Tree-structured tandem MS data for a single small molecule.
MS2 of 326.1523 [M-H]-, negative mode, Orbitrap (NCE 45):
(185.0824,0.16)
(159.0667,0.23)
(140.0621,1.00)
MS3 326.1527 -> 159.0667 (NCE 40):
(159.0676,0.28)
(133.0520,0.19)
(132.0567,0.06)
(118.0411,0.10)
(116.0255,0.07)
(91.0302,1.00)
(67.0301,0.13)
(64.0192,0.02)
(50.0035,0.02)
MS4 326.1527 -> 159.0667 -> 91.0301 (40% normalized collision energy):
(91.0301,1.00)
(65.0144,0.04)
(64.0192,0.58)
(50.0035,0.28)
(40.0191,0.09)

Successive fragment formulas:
C16H17FN7- -(C8H10FN3)-> C8H7N4- -(C3H4N2)-> C5H3N2-
Question: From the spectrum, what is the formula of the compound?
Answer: C16H18FN7
Question: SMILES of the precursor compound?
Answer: CCc1ncnc(N2CCN(c3ncnc4cc[nH]c34)CC2)c1F
